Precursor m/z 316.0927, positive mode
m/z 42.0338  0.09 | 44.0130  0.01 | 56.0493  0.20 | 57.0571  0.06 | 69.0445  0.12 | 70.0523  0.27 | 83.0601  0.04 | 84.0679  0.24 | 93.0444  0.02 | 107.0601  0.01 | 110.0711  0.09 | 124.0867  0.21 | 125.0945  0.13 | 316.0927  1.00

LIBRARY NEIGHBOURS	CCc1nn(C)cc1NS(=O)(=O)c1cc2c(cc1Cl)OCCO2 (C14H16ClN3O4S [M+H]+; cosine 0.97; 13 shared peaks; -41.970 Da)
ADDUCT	[M+H]+
FORMULA	C13H15F2N3O2S
NAME	N-(3-ethyl-1-methyl-1H-pyrazol-4-yl)-2,4-difluoro-5-methylbenzene-1-sulfonamide
SMILES	CCc1nn(C)cc1NS(=O)(=O)c1cc(C)c(F)cc1F
INSTRUMENT	Orbitrap ID-X, MSn scans merged into one pseudo-MS2
COLLISION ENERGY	NCE 15/20/40/45/60 merged
